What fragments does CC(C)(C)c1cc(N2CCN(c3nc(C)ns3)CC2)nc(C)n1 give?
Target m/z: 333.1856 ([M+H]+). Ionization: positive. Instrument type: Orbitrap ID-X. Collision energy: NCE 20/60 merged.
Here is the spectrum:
strong (>30%): 333.185 [C16H25N6S+] 192.149 [C11H18N3+] 260.187
medium (5-30%): 168.059 [C7H10N3S+] 127.032 [C5H7N2S+] 177.126 [C10H15N3+] 176.118 [C10H14N3+] 317.154 [C15H21N6S+] 100.021
weak (<5%): 218.165 [C13H20N3+] 162.102 [C9H12N3+] 245.163 164.131 142.043 [C5H8N3S+] 318.162 [C15H22N6S+] 303.139 [C14H19N6S+] 58.995
